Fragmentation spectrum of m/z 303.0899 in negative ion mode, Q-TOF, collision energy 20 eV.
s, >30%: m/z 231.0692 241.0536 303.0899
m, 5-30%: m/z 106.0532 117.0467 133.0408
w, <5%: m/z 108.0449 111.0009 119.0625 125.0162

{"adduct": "[M-H]-", "formula": "C16H17ClN2O2", "smiles": "CC(O)C(=O)Nc1ccccc1NCc1ccc(Cl)cc1"}
